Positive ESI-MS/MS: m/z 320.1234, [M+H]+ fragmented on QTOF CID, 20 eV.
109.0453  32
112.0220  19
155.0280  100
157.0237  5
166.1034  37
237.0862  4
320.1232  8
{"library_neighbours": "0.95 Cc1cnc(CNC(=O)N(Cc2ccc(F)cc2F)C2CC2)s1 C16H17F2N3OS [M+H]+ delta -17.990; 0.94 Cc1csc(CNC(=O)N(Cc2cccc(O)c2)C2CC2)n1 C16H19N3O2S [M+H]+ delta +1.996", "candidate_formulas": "C8H20ClF2N7S (+1.2 ppm), C13H19F2N3O2S (-1.5 ppm), C16H18FN3OS (+2.1 ppm), C8H22FN5O3S2 (+4.1 ppm), C17H19FNO2P (+7.5 ppm); 48 CHNOPSFCl formulas within 10 ppm", "formula": "C16H18FN3OS", "fragments": "166.1034 C10H13FN+, 155.0280 C6H7N2OS+, 112.0220 C5H6NS+, 109.0453 C7H6F+", "diagnostic_ions": "109.0453 = fluorobenzyl", "smiles": "Cc1csc(CNC(=O)N(Cc2ccc(F)cc2)C2CC2)n1"}
